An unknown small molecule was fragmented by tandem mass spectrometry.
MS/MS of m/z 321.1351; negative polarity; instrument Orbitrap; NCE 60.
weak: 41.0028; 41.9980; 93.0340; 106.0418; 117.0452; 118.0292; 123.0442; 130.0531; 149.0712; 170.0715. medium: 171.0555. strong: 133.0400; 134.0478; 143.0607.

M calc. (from [M-H]-): 321.1351 + 1.0073 = 322.1424 Da
Q: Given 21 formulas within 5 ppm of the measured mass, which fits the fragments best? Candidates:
C18H18N4O2 -1.9 ppm, 100%
C13H18F4N4O +2.2 ppm, 59%
C9H20FN8O2P -2.2 ppm, 67%
C11H15FN10O +2.9 ppm, 100%
Rather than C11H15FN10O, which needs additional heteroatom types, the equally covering C18H18N4O2 is selected (-1.9 ppm, RDBE 12).
Explaining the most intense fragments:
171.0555 C10H7N2O-, loss of C8H10N2O
170.0715 C10H8N3-, loss of C8H9NO2
143.0607 C9H7N2-, loss of C9H10N2O2
134.0478 C7H6N2O-, loss of C11H11N2O
133.0400 C7H5N2O-, loss of C11H12N2O
117.0452 C7H5N2-, loss of C11H12N2O2
Interpreted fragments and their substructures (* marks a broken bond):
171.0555 *C(=O)CCc1nc2ccccc2[nH]1
143.0607 *CCc1nc2ccccc2[nH]1
134.0478 *NN=Cc1ccc(O*)cc1
133.0400 *NN=Cc1ccc(O*)cc1
The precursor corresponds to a C18H18N4O2 species with structure COc1ccc(C=NNC(=O)CCc2nc3ccccc3[nH]2)cc1.
